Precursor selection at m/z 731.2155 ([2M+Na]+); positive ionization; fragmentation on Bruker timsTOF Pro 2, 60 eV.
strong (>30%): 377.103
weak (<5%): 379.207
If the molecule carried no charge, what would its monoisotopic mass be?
354.1128
MolecularFormula:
C18H15FN4O3
